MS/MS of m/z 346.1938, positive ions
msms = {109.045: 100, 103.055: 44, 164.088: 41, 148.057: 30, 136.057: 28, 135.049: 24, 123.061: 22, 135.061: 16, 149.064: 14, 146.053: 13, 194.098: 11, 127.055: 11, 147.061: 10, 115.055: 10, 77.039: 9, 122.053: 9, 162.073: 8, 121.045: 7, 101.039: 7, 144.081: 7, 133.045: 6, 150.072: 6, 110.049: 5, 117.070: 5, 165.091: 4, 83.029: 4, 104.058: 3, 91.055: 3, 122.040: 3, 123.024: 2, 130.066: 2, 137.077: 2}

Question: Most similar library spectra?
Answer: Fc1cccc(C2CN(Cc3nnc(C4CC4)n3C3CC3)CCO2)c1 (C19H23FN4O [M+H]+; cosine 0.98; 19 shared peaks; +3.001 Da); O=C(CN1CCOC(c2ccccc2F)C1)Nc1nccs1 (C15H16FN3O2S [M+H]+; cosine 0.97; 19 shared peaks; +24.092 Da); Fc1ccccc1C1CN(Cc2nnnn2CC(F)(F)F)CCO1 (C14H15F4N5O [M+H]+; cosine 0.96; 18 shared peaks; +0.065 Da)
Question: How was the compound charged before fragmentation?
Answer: [M+H]+
Question: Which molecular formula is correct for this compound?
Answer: C19H24FN3O2
Question: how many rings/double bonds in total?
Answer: 9
Question: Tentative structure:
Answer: Fc1ccccc1C1CN(Cc2noc(C3CCCCC3)n2)CCO1
Question: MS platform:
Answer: Bruker timsTOF Pro 2
Question: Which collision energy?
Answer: 60 eV
Question: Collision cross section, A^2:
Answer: 188.7
